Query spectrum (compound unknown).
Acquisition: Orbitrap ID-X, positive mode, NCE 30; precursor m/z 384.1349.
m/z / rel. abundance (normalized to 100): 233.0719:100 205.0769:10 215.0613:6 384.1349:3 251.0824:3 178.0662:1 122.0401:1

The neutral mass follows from [M+H]+ as 384.1349 - 1.0073 = 383.1276 Da.
Of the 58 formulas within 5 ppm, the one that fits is C20H18FN3O4 (-1.3 ppm, RDBE 13).
Taking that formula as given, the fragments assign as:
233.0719 C12H10FN2O2+, loss of C8H9NO2
215.0613 C12H8FN2O+, loss of C8H11NO3
205.0769 C11H10FN2O+, loss of C9H9NO3
Substructure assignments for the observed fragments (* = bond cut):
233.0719 *C(=O)c1nn(-c2ccc(F)cc2)cc1OCC
205.0769 *c1nn(-c2ccc(F)cc2)cc1OCC
Solution: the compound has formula C20H18FN3O4 and SMILES CCOc1cn(-c2ccc(F)cc2)nc1C(=O)Nc1ccc2c(c1)OCCO2.
